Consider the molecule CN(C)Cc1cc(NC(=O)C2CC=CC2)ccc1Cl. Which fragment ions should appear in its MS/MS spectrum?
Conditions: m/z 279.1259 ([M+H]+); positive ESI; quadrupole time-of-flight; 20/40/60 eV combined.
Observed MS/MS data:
+ (<5%): [155.083]
++ (5-30%): [67.055 77.039 93.034 106.065 113.015 125.016 142.042 164.027 166.006 168.021 192.022 206.074]
+++ (>30%): [140.027 234.068 279.126]
